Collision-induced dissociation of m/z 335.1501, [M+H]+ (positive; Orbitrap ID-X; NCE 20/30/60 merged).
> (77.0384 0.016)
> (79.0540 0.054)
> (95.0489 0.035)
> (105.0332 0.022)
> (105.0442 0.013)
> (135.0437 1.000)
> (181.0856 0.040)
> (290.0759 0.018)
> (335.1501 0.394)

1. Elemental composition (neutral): C19H18N4O2
2. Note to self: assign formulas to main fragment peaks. 135.0437 C8H7O2+; 95.0489 C6H7O+; 79.0540 C6H7+
3. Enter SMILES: Cc1ccc(-c2nnc(C)c(NCc3ccc4c(c3)OCO4)n2)cc1
4. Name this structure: N-[(2H-1,3-BENZODIOXOL-5-YL)METHYL]-6-METHYL-3-(4-METHYLPHENYL)-1,2,4-TRIAZIN-5-AMINE
